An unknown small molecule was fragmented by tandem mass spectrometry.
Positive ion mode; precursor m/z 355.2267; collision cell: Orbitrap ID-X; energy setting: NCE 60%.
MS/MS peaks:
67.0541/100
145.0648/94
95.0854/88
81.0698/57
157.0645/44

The [M+H-2H2O]+ assignment implies a neutral mass of 355.2267 + 35.0139 = 390.2406 Da.
Got 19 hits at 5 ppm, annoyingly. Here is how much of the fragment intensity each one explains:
C23H34O5 -0.2 ppm, 100%
C13H32F2N6O5 +0.8 ppm, 76%
C16H34N6O3S -1.9 ppm, 88%
C17H35N4O4P +2.5 ppm, 88%
C16H31FN6O4 +3.8 ppm, 88%
Final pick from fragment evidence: C23H34O5, at -0.2 ppm, RDBE 7.
Assign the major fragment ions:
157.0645 C11H9O+, loss of C12H22O2
145.0648 C10H9O+, loss of C13H22O2
95.0854 C7H11+, loss of C16H20O3
81.0698 C6H9+, loss of C17H22O3
67.0541 C5H7+, loss of C18H24O3
Identify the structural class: Benzenoids > Benzene and substituted derivatives > Phenoxyacetic acid derivatives
The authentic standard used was Treprostinil, C23H34O5, SMILES O=C(O)COc1cccc2c1CC1CC(O)C(CCC(O)CCCCC)C1C2.
